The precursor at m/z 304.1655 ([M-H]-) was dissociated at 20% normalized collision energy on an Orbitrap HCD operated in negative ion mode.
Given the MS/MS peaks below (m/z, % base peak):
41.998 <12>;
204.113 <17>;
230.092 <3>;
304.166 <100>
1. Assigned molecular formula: C16H23N3O3
2. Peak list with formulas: 204.113 C11H14N3O-, 41.998 CNO-
3. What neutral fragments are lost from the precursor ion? C5H8O2 (a Boc group, as isobutene + CO2) to 204.113
4. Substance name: tert-butyl 3-[(2-aminophenyl)carbamoyl]pyrrolidine-1-carboxylate
5. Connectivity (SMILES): CC(C)(C)OC(=O)N1CCC(C(=O)Nc2ccccc2N)C1
